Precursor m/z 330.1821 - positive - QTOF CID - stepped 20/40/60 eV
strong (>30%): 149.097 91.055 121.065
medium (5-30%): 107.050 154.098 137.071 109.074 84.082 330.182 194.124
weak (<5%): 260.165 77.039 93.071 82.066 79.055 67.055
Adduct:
[M+H]+
What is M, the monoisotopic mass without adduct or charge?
329.1739
Best-matching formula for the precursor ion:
C18H24N3O3+
Major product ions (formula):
149.097 C10H13O+, 121.065 C8H9O+, 91.055 C7H7+
Precursor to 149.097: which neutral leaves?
C8H11N3O2
Elemental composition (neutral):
C18H23N3O3
What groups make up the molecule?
amide, benzene ring
What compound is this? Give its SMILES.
CCC(Oc1ccccc1C)C(=O)NC1(c2ncon2)CCCC1
Give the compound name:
2-(2-methylphenoxy)-N-[1-(1,2,4-oxadiazol-3-yl)cyclopentyl]butanamide
